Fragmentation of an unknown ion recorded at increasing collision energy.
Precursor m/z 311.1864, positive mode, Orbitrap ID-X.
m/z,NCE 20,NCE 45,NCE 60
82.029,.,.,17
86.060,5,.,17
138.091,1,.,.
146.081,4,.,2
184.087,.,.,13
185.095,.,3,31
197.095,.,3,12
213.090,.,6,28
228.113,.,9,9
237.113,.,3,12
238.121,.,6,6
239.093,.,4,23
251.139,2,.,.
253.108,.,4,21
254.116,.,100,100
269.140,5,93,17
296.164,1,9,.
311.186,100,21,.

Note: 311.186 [C18H23N4O+] is the top peak at low CE, replaced by 254.116 [C14H14N4O+] once the energy is high.
{"adduct": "[M+H]+", "fragments": "269.140 C15H17N4O+, 254.116 C14H14N4O+, 253.108 C14H13N4O+, 237.113 C14H13N4+, 185.095 C11H11N3+, 184.087 C11H10N3+", "formula": "C18H22N4O", "smiles": "COc1ccccc1-c1c(C)nn2c(NC(C)C)cc(C)nc12"}
